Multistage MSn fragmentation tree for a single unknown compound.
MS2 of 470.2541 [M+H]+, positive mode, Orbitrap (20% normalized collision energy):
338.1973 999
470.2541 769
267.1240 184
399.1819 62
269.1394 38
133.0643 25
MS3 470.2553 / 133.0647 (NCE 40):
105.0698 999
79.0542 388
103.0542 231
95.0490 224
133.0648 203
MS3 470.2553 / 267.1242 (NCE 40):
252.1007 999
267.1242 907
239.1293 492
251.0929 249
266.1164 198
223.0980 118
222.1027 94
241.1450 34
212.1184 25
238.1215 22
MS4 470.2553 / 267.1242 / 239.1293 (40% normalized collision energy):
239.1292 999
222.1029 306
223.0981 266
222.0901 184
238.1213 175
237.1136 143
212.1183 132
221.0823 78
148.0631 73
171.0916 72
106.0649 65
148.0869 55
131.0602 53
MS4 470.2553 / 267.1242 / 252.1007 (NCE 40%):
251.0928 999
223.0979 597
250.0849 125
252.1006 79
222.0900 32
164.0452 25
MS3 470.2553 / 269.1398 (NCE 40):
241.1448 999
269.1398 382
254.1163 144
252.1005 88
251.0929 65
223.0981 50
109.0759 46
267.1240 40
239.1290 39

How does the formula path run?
C28H32N5O2+, minus C19H23N5O gives C9H9O+
C28H32N5O2+, minus C13H17NO gives C15H15N4O+, minus CO gives C14H15N4+
C28H32N5O2+, minus C13H17NO gives C15H15N4O+, minus CH3 gives C14H12N4O+
C28H32N5O2+, minus C13H15NO gives C15H17N4O+
- what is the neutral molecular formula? C28H31N5O2
- Any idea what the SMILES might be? CC1(C)C(=O)N(C2CCc3c(O)cccc32)c2nc(Nc3cccc(CN4CCCC4)c3)ncc21
